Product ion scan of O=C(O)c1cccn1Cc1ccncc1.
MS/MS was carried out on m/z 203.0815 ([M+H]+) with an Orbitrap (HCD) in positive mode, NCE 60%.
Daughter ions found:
30-100%: m/z 130.0651 / 93.0572 / 156.0681 / 157.0760
5-30%: m/z 184.0632 / 80.0493 / 155.0603 / 103.0541 / 117.0573 / 185.0710 / 142.0526 / 96.0443 / 78.0337 / 129.0573 / 92.0494 / 158.0601 / 168.0682 / 140.0495 / 183.0553
0-5%: m/z 95.0491
